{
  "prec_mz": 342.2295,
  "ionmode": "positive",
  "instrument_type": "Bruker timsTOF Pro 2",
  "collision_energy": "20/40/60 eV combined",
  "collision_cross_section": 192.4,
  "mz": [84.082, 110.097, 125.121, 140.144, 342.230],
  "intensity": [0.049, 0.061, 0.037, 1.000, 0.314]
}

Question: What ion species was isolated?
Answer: [M+H]+
Question: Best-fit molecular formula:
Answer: C19H27N5O
Question: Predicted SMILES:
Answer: CC(C)C(C(=O)Nc1cnn(Cc2ccccn2)c1)N1CCCCC1
